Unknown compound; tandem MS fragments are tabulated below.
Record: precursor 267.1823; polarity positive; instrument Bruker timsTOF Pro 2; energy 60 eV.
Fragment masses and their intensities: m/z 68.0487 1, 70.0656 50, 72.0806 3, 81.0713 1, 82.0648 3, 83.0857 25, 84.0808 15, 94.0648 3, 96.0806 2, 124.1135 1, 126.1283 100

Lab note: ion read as [M+H]+, so M = 267.1823 - 1.0073 = 266.1750 Da.
Mass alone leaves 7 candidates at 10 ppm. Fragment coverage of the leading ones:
C10H23FN4O3 -1.5 ppm, 95%
C13H22N4O2 +2.8 ppm, 100%
C11H27N2O3P -3.4 ppm, 95%
C8H23ClN8 +6.0 ppm, 95%
C10H26N4O2S -9.9 ppm, 95%
Formula C13H22N4O2 matches the most product ion signal (+2.8 ppm, 5 rings plus double bonds).
Fragment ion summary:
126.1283 C8H16N+, loss of C5H7N3O2
84.0808 C5H10N+, loss of C8H13N3O2
83.0857 C6H11+, loss of C7H12N4O2
72.0806 C4H10N+, loss of C9H13N3O2
70.0656 C4H8N+, loss of C9H15N3O2; pyrrolinium (proline/pyrrolidine immonium)
Fragment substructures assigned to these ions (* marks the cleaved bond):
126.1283 *C(C)N1C(C)CCC1C
83.0857 *C(C)CCC(*)C
Pretty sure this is 2-(2,5-dimethylpyrrolidin-1-yl)-N-[(5-methyl-1,2,4-oxadiazol-3-yl)methyl]propanamide, C13H22N4O2, SMILES Cc1nc(CNC(=O)C(C)N2C(C)CCC2C)no1.
